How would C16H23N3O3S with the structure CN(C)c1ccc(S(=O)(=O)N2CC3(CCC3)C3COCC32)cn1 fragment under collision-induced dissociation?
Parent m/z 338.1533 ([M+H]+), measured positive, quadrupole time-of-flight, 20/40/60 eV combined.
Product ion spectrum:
Mass	338.155	122.085	121.077	139.087	185.039	137.072	94.066	187.054
relative abundance	100	19	17	17	16	13	6	6
ion	C16H24N3O3S+	C7H10N2+	C7H9N2+	-	-	-	C6H8N+	-
Collision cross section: 182.2
